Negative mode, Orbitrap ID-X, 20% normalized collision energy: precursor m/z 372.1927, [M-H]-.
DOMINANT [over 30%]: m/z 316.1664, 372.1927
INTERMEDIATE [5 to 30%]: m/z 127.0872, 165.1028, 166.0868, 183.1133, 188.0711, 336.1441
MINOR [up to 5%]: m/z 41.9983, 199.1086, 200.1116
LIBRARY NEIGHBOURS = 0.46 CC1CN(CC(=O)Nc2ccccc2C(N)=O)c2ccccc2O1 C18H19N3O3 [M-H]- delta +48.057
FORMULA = C20H27N3O4
PRECURSOR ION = C20H26N3O4-
FRAGMENTS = 316.1664 C17H22N3O3-, 183.1133 C9H15N2O2-, 165.1028 C9H13N2O-
GROUPS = amide; lactam; methoxy; benzene ring; piperidine
SMILES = C(=O)(CC)N1CCCCC1C(=O)NC1CC(=O)N(c2cccc(OC)c2)C1
